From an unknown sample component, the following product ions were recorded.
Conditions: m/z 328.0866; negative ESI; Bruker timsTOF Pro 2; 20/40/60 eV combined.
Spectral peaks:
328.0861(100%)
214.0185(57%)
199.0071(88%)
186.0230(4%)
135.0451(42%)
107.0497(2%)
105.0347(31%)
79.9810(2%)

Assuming [M-H]-, what neutral mass results? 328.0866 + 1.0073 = 329.0939 Da.
Elemental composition C14H19NO6S (+1.7 ppm, RDBE 6), picked from 63 formulas within 10 ppm.
Which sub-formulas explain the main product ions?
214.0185 C8H8NO4S-, loss of C6H10O2
199.0071 C8H7O4S-, loss of C6H11NO2
186.0230 C7H8NO3S-, loss of C7H10O3
135.0451 C8H7O2-, loss of C6H11NO4S
105.0347 C7H5O-, loss of C7H13NO5S
Structural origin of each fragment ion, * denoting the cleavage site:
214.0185 *NS(=O)(=O)c1cc2c(cc1C)OCO2
199.0071 *S(=O)(=O)c1cc2c(cc1C)OCO2
135.0451 *c1cc2c(cc1C)OCO2
The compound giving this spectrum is 3-methyl-2-(6-methyl-1,3-dioxaindane-5-sulfonamido)pentanoic acid, C14H19NO6S, SMILES CCC(C)C(NS(=O)(=O)c1cc2c(cc1C)OCO2)C(=O)O.
